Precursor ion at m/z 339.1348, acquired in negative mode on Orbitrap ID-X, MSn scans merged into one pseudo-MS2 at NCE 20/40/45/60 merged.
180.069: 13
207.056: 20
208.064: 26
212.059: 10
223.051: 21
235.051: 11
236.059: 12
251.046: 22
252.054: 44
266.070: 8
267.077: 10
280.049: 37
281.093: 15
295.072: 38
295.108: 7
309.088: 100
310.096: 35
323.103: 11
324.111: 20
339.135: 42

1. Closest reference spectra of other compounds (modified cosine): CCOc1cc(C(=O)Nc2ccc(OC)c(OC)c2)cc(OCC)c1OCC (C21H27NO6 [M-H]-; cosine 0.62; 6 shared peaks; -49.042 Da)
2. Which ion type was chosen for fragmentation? [M-H]-
3. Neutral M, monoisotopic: 340.1423
4. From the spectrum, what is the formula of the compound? C19H20N2O4
5. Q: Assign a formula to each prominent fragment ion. 324.111 C18H16N2O4-, 310.096 C17H14N2O4-, 309.088 C17H13N2O4-, 295.072 C16H11N2O4-, 281.093 C16H13N2O3-
6. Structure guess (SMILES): CCOc1ccc(-c2[nH]ncc2-c2ccc(OC)c(OC)c2)c(O)c1
